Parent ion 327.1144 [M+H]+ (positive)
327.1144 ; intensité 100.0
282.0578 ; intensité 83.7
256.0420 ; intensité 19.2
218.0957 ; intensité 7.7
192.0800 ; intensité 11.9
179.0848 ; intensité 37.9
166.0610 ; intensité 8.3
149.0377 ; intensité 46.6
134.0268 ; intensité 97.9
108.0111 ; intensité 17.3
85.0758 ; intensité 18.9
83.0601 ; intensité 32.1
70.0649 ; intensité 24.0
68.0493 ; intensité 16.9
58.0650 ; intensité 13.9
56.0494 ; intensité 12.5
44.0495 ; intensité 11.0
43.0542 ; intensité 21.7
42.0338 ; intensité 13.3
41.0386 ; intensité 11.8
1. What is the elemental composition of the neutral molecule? C10H22N4O4S2
2. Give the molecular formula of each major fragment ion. 282.0578 C8H16N3O4S2+, 179.0848 C6H15N2O2S+, 149.0377 C4H9N2O2S+, 134.0268 C4H8NO2S+, 83.0601 C4H7N2+
3. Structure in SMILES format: N1(S(=O)(=O)N2CCCC2)CCN(S(=O)(=O)N(C)C)CC1
4. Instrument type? Orbitrap ID-X, MSn scans merged into one pseudo-MS2
5. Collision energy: stepped or merged NCE 20/30/40/60
